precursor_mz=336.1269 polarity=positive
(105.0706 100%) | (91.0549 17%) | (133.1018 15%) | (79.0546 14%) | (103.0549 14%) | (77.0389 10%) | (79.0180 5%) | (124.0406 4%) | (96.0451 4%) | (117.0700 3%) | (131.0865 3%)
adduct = [M+H]+
formula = C17H21NO4S
diagnostic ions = 91.0549 = benzyl/tropylium; 77.0389 = phenyl
groups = amide; sulfone; benzene ring; furan
smiles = CCc1ccc(C(C)NC(=O)c2ccc(CS(C)(=O)=O)o2)cc1
instrument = Bruker timsTOF Pro 2
collision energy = 60 eV
ccs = 182.6
